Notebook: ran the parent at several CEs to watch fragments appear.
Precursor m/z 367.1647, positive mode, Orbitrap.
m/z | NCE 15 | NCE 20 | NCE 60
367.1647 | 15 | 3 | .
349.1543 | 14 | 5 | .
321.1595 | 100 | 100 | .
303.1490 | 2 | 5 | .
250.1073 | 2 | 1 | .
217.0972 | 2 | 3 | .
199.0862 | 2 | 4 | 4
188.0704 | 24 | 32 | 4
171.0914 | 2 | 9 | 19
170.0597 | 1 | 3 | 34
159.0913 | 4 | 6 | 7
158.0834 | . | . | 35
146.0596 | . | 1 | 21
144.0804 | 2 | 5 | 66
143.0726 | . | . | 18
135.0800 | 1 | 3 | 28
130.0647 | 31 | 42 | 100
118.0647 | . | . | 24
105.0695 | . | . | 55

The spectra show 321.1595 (C20H21N2O2+) as the strongest signal at low energy, with 130.0647 (C9H8N+) taking its place at high energy.
1. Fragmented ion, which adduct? [M+H]+
2. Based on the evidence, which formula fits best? C21H22N2O4
3. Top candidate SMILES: Cc1ccc(C)c(OCC(=O)NC(Cc2c[nH]c3ccccc23)C(=O)O)c1
